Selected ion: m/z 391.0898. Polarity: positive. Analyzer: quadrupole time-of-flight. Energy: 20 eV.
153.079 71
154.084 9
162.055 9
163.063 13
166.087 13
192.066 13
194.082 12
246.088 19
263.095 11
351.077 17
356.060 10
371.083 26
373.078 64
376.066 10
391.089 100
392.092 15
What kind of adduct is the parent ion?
[M+H]+
Formulas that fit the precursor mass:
C14H14ClF3N6O2 (+1.6 ppm), C13H14F3N6O3P (+2.1 ppm), C14H16F2N4O5S (+4.0 ppm), C16H15ClN6O4 (-4.6 ppm), C10H23N4O6PS2 (+7.3 ppm); 200 CHNOPSFCl formulas within 10 ppm
What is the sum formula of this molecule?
C14H16F2N4O5S
In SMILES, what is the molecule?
COc1ccc(NC(=O)Cn2nc(C(F)F)c(S(C)(=O)=O)n2)cc1OC
